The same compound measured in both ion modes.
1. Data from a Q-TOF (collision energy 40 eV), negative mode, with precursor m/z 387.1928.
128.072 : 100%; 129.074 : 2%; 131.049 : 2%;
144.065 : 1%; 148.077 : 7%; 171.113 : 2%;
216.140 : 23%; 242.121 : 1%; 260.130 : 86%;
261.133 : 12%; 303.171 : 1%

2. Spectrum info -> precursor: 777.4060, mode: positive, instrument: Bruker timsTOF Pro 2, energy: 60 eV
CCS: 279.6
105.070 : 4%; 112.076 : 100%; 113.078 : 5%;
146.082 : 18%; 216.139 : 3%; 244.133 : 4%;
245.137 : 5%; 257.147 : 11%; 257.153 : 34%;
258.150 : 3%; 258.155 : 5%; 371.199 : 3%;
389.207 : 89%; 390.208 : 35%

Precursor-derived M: 388.2001 from 387.1928 as [M-H]-; 388.1994 from 777.4060 as [2M+H]+.
1. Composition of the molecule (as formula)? C21H28N2O5
2. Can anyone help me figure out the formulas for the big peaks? from the [2M+H]+ precursor, 389.207 C21H29N2O5+; 244.133 C15H18NO2+; 146.082 C6H12NO3+; 112.076 C6H10NO+; 105.070 C8H9+
3. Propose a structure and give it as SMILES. C1CN(C(=O)C2CCN(C(=O)CCc3ccccc3)CC2)CC(CC(=O)O)O1
